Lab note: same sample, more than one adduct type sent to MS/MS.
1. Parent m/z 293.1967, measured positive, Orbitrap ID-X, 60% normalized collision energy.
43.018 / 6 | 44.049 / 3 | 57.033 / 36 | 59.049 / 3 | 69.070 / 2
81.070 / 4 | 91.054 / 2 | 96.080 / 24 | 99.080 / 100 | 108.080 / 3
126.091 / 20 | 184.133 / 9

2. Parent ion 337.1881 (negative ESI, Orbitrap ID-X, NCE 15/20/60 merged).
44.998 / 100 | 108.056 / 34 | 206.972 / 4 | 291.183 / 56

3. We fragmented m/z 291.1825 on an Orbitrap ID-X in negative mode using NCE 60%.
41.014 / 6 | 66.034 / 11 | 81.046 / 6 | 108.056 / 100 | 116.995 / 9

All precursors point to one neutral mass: 292.1894 from 293.1967 as [M+H]+, 292.1899 from 337.1881 as [M+HCOO]-, 292.1898 from 291.1825 as [M-H]-.
Predicted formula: C15H24N4O2. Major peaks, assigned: from the [M+HCOO]- precursor, 291.183 C15H23N4O2-, 108.056 C5H6N3-. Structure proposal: CC(Cn1cc(C2CC2)nn1)NC(=O)C1(C)CCCOC1.
